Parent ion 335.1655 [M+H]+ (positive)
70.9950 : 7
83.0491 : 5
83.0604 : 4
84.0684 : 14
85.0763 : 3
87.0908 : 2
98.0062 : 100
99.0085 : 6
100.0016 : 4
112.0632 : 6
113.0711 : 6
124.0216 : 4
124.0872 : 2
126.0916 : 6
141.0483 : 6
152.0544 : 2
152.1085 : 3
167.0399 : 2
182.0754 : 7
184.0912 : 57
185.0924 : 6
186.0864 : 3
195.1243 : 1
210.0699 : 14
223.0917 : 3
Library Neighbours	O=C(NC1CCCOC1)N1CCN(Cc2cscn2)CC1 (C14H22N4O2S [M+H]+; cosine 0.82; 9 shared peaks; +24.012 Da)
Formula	C15H22N6OS
Fragments	184.0912 C8H14N3S+, 98.0062 C4H4NS+, 84.0684 C4H8N2+
Rdbe	8
Groups	amide, tertiary amine, piperazine, thiazole
Smiles	CC(C)C(C(=O)N1CCN(Cc2cscn2)CC1)n1cncn1
Name	3-methyl-1-{4-[(1,3-thiazol-4-yl)methyl]piperazin-1-yl}-2-(1H-1,2,4-triazol-1-yl)butan-1-one
Instrument	Bruker timsTOF Pro 2
Collision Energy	40 eV
Ccs	178.8
